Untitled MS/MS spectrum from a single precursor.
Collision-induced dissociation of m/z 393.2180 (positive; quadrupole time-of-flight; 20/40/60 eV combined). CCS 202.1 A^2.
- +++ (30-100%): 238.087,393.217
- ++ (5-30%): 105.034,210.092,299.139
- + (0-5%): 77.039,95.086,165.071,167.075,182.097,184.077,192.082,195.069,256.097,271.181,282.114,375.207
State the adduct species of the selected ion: [M+H]+. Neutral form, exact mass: 392.2100. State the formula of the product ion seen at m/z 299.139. C17H19N2O3+. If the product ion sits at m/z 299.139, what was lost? C7H10. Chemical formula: C24H28N2O3. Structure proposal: c1cccc(C(=O)Nc2cc(C(=O)N3CCOC4(CCCCC4)C3)ccc2C)c1.
